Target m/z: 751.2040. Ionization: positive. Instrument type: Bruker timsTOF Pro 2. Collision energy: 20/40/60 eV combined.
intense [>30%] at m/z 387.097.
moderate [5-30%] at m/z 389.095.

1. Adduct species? [2M+Na]+
2. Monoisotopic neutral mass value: 364.1068
3. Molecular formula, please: C15H19F3N2O3S
4. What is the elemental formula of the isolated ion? C30H38F6N4NaO6S2+
